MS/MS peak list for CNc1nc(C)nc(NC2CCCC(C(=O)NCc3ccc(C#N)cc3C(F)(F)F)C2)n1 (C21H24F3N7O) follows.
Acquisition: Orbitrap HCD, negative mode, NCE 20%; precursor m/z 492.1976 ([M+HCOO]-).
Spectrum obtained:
159.036 16 C9H4FN2-
246.135 3 C12H16N5O-
360.193 7 C20H22N7-
386.172 54 C21H20N7O-
406.179 9 C21H21FN7O-
426.184 11 C21H22F2N7O-
446.191 100 C21H23F3N7O-
